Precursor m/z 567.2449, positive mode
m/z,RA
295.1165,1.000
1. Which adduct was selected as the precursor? [2M+Na]+
2. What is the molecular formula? C14H16N4O2
3. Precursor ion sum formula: C28H32N8NaO4+
4. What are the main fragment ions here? 295.1165 C14H16N4NaO2+
5. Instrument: Bruker timsTOF Pro 2
6. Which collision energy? 40 eV
7. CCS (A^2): 224.5
